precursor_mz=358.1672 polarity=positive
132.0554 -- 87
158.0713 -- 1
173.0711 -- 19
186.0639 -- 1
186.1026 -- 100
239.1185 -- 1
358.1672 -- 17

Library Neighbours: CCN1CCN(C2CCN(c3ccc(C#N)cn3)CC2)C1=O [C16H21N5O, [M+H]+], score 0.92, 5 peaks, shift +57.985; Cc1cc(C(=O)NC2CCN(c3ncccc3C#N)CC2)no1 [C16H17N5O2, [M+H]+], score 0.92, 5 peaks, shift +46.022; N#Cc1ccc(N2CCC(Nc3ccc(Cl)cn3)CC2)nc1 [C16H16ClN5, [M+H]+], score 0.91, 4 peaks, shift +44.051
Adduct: [M+H]+
Candidate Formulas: C10H21F6N5O2 (-0.1 ppm), C10H24FN7O4S (+1.3 ppm), C13H21ClFN9 (+1.9 ppm), C21H19N5O (+2.7 ppm), C13H20F5N5O (+3.1 ppm); 27 CHNOPSFCl formulas within 5 ppm
Formula: C21H19N5O
Fragments: 186.1026 C11H12N3+, 173.0711 C10H9N2O+, 132.0554 C7H6N3+
Rdbe: 15
Smiles: n1c(-c2ccccc2)ccc(=O)n1C1CCN(c2cc(C#N)ccn2)CC1
Instrument: Orbitrap ID-X
Collision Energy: NCE 30%
